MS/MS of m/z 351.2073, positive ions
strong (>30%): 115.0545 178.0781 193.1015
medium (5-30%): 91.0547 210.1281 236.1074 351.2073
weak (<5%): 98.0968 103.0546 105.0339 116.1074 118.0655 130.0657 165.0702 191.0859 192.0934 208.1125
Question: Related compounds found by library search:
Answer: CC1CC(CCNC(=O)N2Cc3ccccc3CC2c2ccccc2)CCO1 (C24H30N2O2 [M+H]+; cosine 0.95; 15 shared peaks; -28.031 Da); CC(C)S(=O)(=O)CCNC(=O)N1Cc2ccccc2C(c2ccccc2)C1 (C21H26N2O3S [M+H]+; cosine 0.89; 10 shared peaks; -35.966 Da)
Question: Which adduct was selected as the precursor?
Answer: [M+H]+
Question: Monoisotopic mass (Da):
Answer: 350.1994
Question: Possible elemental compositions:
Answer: C22H26N2O2 (+1.7 ppm), C14H30N4O4S (+3.6 ppm), C17H26F4N2O (+5.4 ppm), C15H31FN4S2 (+7.4 ppm), C12H30N8S2 (-9.9 ppm); 35 CHNOPSFCl formulas within 10 ppm
Question: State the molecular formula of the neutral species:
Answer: C22H26N2O2
Question: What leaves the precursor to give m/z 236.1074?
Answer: C6H13NO
Question: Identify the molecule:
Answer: N-[2-(oxolan-3-yl)ethyl]-3-phenyl-1,2,3,4-tetrahydroisoquinoline-2-carboxamide
Question: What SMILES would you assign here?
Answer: O=C(NCCC1CCOC1)N1Cc2ccccc2CC1c1ccccc1
Question: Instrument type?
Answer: Bruker timsTOF Pro 2
Question: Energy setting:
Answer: stepped 20/40/60 eV
Question: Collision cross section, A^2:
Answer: 183.3
